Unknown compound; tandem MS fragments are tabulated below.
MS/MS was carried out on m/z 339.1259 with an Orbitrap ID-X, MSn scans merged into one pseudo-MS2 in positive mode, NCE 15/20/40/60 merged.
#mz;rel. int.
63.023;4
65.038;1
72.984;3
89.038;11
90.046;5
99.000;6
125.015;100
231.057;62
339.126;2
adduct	[M+H]+
formula	C20H19ClN2O
groups	secondary amine; benzene ring; pyridine; aryl chloride
smiles	C(NCc1ccccn1)c1ccc(OCc2ccccc2Cl)cc1
name	1-{4-[(2-chlorobenzyl)oxy]phenyl}-N-(pyridin-2-ylmethyl)methanamine
